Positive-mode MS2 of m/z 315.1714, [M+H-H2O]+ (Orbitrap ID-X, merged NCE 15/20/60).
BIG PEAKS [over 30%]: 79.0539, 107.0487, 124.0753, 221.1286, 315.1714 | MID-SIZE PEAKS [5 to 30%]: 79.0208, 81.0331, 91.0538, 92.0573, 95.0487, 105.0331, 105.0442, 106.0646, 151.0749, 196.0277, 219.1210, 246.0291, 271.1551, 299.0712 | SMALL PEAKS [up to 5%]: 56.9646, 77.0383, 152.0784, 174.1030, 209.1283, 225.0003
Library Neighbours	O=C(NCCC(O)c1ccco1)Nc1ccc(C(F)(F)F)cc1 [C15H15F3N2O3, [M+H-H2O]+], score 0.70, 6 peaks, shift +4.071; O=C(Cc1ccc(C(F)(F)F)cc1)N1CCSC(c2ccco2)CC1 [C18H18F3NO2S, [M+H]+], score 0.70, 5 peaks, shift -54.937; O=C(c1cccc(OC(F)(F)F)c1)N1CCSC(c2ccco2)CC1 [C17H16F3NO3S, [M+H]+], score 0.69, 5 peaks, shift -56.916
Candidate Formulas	C11H21F5N6 (-0.3 ppm), C21H23F3 (-1.5 ppm), C9H26FN6O4P (+2.9 ppm), C18H24N2O4 (+3.3 ppm); 17 CHNOPSFCl formulas within 5 ppm
Formula	C18H24N2O4
Fragments	221.1286 C12H17N2O2+; 107.0487 C7H7O+; 79.0539 C6H7+
Smiles	CCCCOc1ccc(NC(=O)NCCC(O)c2ccoc2)cc1
